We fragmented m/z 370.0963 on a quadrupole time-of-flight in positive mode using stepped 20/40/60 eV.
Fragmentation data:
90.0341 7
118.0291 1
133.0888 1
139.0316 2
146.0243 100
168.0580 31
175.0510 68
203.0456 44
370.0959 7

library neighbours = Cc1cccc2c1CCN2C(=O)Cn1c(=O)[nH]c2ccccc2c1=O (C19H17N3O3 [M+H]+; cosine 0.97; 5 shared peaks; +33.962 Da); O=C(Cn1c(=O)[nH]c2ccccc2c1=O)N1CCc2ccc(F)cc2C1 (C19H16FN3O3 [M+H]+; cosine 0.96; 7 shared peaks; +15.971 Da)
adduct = [M+H]+
formula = C19H16ClN3O3
fragments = 203.0456 C10H7N2O3+, 175.0510 C9H7N2O2+, 146.0243 C8H4NO2+
groups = amide; benzene ring; pyrimidine; aryl chloride
smiles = O=C(Cn1c(=O)[nH]c2ccccc2c1=O)N1CCc2ccc(Cl)cc2C1
